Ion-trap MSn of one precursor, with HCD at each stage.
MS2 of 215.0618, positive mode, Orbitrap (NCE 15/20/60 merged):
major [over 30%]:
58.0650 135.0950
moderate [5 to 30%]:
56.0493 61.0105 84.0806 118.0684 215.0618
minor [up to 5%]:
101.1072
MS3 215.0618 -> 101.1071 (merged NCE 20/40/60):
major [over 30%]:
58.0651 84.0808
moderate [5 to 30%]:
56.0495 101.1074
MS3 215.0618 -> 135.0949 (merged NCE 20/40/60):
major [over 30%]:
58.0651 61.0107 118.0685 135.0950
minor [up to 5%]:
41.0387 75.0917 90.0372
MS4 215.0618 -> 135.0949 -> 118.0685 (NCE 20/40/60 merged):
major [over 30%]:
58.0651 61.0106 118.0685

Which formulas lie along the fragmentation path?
C5H16N2O3PS+ -(H3O3PS)-> C5H13N2+
C5H16N2O3PS+ -(HO3P)-> C5H15N2S+ -(H3N)-> C5H12NS+
{"adduct": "[M+H]+", "formula": "C5H15N2O3PS", "name": "amifostine", "smiles": "NCCCNCCSP(=O)(O)O"}
